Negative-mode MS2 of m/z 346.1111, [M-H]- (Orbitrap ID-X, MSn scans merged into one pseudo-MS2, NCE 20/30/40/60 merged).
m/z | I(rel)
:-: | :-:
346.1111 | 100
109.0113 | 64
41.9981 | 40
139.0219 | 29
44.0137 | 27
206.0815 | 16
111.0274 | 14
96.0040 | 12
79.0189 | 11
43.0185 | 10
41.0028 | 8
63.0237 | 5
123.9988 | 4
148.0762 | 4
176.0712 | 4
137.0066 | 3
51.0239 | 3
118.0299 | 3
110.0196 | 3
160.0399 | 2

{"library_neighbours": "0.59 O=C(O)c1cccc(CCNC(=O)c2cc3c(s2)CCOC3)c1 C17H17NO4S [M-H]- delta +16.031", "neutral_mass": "347.1191", "formula": "C18H21NO4S", "fragments": "139.0219 C7H7OS-; 109.0113 C6H5S-; 41.9981 CNO-", "smiles": "COc1ccc(C(CCO)NC(=O)c2cc3c(s2)CCOC3)cc1"}
